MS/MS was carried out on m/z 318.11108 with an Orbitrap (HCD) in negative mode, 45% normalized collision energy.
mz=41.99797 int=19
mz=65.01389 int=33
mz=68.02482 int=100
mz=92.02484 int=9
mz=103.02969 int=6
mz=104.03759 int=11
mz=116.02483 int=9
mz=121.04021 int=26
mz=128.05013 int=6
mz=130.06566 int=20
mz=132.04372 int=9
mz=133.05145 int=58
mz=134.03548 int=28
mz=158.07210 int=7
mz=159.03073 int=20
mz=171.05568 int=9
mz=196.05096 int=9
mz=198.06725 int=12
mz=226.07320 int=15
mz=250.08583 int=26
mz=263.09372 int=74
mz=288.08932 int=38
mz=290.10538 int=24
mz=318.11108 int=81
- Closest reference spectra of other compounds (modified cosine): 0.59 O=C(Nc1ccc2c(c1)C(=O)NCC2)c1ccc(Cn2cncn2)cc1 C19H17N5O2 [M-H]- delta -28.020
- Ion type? [M-H]-
- Neutral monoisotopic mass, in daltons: 319.1182
- Formulas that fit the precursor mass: C16H13N7O (+0.6 ppm), C15H23ClFNOS (+3.3 ppm), C11H23ClFNO6 (-4.5 ppm), C11H13F4N7 (+4.7 ppm); 26 CHNOPSFCl formulas within 5 ppm
- Composition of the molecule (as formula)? C16H13N7O
- Determine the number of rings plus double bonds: 14
- Translate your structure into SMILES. O=C(Nc1ccnc2ccnn12)c1ccc(Cn2cncn2)cc1
